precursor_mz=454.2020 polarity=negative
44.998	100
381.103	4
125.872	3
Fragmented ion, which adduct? [M+HCOO]-. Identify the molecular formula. C20H31N3O4S. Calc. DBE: 7. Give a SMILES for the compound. COc1ccc(CNC(=O)NCC2(N3CCOCC3)CCSCC2)cc1OC. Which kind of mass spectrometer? Orbitrap ID-X. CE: NCE 20%.
